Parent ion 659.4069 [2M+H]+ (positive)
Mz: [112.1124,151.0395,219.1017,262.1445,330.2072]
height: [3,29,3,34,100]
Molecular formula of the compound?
C20H27NO3
Formula, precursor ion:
C40H55N2O6+
Top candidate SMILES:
COc1cc(C(=O)N2CCCC2C2CC2)ccc1OC1CCCC1
Instrument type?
Bruker timsTOF Pro 2
Which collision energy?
20/40/60 eV combined
Collision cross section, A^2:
264.5
